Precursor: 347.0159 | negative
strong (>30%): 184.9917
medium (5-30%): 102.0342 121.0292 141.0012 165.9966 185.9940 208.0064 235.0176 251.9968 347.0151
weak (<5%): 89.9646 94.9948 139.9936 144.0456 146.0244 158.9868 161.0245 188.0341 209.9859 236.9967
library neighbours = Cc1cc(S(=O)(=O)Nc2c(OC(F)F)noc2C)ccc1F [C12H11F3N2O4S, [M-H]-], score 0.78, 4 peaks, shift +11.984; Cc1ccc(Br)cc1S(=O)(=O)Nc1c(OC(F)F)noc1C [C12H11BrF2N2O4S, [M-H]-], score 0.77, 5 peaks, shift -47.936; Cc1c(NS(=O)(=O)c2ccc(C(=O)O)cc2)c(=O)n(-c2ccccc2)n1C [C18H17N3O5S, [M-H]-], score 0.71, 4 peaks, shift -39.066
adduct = [M-H]-
formula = C12H10F2N2O6S
fragments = 251.9968 C10H6NO5S-; 184.9917 C7H5O4S-; 165.9966 C7H4NO2S-; 141.0012 C6H5O2S-; 121.0292 C7H5O2-
smiles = c1ccc(C(=O)O)cc1S(=O)(=O)Nc1c(OC(F)F)noc1C
instrument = Bruker timsTOF Pro 2
collision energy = 20/40/60 eV combined
ccs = 174.3
